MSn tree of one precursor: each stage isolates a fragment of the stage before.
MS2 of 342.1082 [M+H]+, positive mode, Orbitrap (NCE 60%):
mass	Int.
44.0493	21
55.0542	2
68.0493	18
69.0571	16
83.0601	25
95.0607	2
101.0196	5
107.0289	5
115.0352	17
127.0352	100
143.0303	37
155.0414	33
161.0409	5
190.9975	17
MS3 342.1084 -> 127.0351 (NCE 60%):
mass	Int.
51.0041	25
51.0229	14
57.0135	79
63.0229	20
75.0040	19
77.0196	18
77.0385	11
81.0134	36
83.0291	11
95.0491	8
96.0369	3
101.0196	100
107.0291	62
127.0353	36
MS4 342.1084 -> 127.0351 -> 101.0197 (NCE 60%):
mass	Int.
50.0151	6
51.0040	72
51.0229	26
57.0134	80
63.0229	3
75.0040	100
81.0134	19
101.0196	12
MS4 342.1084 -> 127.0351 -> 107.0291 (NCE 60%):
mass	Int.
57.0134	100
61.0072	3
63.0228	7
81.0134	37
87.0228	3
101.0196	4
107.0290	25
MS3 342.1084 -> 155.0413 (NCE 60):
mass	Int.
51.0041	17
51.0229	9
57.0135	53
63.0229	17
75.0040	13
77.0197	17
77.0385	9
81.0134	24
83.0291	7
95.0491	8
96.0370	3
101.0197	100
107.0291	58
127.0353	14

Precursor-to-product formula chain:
C15H18F2N3O2S+ -(C8H13N3O2S)-> C7H5F2+ -(C2H2)-> C5H3F2+
C15H18F2N3O2S+ -(C8H13N3O2S)-> C7H5F2+ -(FH)-> C7H4F+
FORMULA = C15H17F2N3O2S
SMILES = Cc1cnn(C2CCN(S(=O)(=O)c3cc(F)c(C)cc3F)C2)c1
